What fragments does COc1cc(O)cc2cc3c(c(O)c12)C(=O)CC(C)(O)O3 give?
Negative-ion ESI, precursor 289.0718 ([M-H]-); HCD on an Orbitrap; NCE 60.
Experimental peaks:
**Small peaks (below 5%)** 158.0372, 189.0189, 216.0056, 217.0134
**Mid-size peaks (5-30%)** 160.0165, 161.0243, 162.0321, 205.0499
**Big peaks (above 30% of base peak)** 190.0267
